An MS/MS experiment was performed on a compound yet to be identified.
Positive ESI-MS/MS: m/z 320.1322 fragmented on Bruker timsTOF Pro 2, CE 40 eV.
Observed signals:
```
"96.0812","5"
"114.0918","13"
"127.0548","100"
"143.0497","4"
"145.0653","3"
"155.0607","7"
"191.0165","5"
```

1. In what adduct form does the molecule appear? [M+H]+
2. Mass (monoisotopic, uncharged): 319.1242
3. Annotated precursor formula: C17H22NO3S+
4. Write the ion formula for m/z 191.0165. C10H7O2S+
5. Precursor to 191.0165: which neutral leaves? C7H15NO
6. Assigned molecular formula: C17H21NO3S
7. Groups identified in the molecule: methoxy; sulfonamide; benzene ring; piperidine
8. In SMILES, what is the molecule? COCC1CCCN(S(=O)(=O)c2cccc3ccccc23)C1
